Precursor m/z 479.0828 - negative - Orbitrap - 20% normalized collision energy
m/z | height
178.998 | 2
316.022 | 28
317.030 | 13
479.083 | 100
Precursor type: [M-H]-
Monoisotopic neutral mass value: 480.0904
Give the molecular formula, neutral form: C21H20O13
Exercise: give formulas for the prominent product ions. 317.030 C15H9O8-, 316.022 C15H8O8-
Based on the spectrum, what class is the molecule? Phenylpropanoids and polyketides > Flavonoids > Flavonoid glycosides
Natural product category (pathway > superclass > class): Shikimates and Phenylpropanoids > Flavonoids > Flavonols
Candidate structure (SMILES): OC1C(CO)OC(Oc2c(-c3cc(O)c(O)c(O)c3)oc3cc(O)cc(O)c3c2=O)C(O)C1O
Chemical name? myricetin-3-O-hexoside
